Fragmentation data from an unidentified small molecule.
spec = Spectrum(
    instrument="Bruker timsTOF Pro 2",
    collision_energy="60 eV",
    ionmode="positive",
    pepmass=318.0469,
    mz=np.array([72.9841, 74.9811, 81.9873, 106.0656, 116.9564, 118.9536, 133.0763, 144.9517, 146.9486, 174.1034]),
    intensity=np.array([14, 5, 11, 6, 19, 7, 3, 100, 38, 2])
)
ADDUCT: [M+H]+
PRECURSOR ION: C15H13ClN3OS+
FORMULA: C15H12ClN3OS
GROUPS: amide, benzene ring, thiophene, pyrazole, aryl chloride
SMILES: Cc1cc(NC(=O)c2sccc2Cl)n(-c2ccccc2)n1
